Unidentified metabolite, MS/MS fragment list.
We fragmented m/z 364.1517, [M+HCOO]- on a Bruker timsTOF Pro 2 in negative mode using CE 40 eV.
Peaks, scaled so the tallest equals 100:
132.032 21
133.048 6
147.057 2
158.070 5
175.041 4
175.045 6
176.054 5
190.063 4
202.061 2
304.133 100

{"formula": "C16H21N3O4", "groups": "amide, alcohol, methoxy, pyridine, pyrazole", "smiles": "COc1cccn2ncc(C(=O)NCCC3(O)CCCOC3)c12"}
